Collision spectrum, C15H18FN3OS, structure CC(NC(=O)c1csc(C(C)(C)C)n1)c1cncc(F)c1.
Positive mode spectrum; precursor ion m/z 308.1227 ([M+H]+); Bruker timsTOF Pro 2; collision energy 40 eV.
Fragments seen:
BEGIN PEAKS
96.025: 2 "C5H3FN+"
97.046: 2
111.986: 3 "C4H2NOS+"
124.057: 41 "C7H7FN+"
167.063: 7 "C8H11N2S+"
168.049: 100 "C8H10NOS+"
186.060: 5
END PEAKS
